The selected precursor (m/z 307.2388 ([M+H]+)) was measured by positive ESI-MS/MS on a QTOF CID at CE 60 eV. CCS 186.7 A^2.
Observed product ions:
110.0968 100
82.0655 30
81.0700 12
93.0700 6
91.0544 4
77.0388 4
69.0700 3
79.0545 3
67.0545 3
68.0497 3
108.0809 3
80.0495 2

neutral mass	306.2307
precursor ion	C18H31N2O2+
fragments	110.0968 C7H12N+, 82.0655 C5H8N+, 81.0700 C6H9+
formula	C18H30N2O2
rdbe	5
groups	amide; secondary amine; pyrrolidine
smiles	O=C(NC1CCC2(CCOCC2)CC1)C12CCCC1NCC2
name	rac-(3aR,6aS)-N-{3-oxaspiro[5.5]undecan-9-yl}-octahydrocyclopenta[b]pyrrole-3a-carboxamide
